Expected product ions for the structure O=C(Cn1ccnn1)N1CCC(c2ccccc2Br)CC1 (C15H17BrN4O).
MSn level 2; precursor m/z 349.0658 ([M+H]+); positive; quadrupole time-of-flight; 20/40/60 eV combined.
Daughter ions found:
mz,intensity
70.0660,5
115.0547,6
116.0624,8
129.0705,13
130.0780,18
168.9654,4
180.9653,2
238.0232,52
252.0391,29
280.0335,34
349.0666,100
